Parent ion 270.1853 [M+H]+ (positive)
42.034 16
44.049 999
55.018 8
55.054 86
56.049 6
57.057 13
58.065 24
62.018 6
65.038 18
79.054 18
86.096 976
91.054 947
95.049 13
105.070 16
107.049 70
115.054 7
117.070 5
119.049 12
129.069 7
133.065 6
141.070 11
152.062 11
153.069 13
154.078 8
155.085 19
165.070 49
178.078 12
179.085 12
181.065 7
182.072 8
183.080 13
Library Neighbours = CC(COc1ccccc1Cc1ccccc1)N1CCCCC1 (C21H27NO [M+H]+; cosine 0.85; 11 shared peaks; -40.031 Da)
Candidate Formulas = C18H23NO (+0.2 ppm), C10H25ClFN5 (-0.8 ppm), C8H21F2N7O (+1.7 ppm), C15H24FNO2 (-4.0 ppm)
Formula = C18H23NO
Precursor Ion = C18H24NO+
Fragments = 91.054 C7H7+, 86.096 C5H12N+, 44.049 C2H6N+
Diagnostic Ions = 91.054 = benzyl/tropylium
Name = Bifemelane
Smiles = CNCCCCOc1ccccc1Cc1ccccc1
Instrument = Orbitrap ID-X
Collision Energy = NCE 60%
